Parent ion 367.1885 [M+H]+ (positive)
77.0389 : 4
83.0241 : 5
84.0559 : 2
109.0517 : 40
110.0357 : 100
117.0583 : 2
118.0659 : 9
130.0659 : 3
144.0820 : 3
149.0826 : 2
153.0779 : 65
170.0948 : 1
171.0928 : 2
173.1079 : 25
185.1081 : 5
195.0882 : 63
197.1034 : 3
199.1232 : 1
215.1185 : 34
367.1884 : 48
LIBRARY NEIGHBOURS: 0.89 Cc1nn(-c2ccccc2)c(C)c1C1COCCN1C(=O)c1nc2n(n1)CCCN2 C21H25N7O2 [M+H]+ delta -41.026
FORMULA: C19H22N6O2
FRAGMENTS: 215.1185 C13H15N2O+, 195.0882 C8H11N4O2+, 153.0779 C6H9N4O+, 110.0357 C4H4N3O+, 109.0517 C4H5N4+
SMILES: Cc1nn(-c2ccccc2)c(C)c1C1COCCN1C(=O)c1ncn(C)n1
INSTRUMENT: Bruker timsTOF Pro 2
COLLISION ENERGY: 20/40/60 eV combined
CCS: 190.7
